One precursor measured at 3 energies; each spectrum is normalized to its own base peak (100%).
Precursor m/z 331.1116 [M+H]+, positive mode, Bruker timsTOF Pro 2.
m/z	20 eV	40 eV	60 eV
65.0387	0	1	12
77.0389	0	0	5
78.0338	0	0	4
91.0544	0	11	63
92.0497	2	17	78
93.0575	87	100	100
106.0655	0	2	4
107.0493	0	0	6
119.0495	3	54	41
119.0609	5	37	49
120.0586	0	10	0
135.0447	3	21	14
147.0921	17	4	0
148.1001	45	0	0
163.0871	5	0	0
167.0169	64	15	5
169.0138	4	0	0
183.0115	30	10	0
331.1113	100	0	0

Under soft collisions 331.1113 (C17H19N2O3S+) leads; under hard collisions 93.0575 (C6H7N+) leads.
FRAGMENTS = 183.0115 C8H7O3S+, 167.0169 C8H7O2S+, 148.1001 C9H12N2+, 147.0921 C9H11N2+, 119.0609 C7H7N2+, 119.0495 C8H7O+, 93.0575 C6H7N+, 92.0497 C6H6N+
FORMULA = C17H18N2O3S
SMILES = O=S(=O)(c1ccc2c(c1)CCO2)N(Cc1ccccn1)C1CC1
